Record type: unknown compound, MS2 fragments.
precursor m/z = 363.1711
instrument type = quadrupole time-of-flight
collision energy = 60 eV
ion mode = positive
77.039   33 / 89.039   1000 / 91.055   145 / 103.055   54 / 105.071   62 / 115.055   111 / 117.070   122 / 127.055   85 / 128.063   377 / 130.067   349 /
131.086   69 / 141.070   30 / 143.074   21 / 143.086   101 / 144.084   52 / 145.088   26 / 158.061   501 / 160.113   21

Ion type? [M+H]+
Molecular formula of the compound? C22H22N2O3
Q: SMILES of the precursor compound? Cn1c(C(=O)N2CCC(C(=O)O)(c3ccccc3)CC2)cc2ccccc21
